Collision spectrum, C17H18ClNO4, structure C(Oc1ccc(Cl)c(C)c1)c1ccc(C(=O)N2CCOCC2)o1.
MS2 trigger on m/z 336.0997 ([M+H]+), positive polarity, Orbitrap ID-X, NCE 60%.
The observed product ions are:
strong (>30%): 80.0253 81.0331 [C5H5O+] 108.0202 166.0862 [C9H12NO2+]
medium (5-30%): 52.0305 [C4H4+] 53.0383 [C4H5+] 158.0724 195.0889 [C10H13NO3+]
